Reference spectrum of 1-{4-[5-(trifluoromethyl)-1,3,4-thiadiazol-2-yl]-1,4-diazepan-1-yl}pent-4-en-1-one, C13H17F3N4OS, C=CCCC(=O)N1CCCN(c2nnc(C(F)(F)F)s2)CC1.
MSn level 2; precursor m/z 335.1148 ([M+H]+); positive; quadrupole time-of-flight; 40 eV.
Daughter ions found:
182.0004  19 <C4H3F3N3S+>
196.0161  12 <C5H5F3N3S+>
208.0158  4 <C6H5F3N3S+>
210.0316  76 <C6H7F3N3S+>
225.0427  13 <C6H8F3N4S+>
236.0475  15 <C8H9F3N3S+>
253.0743  100 <C8H12F3N4S+>
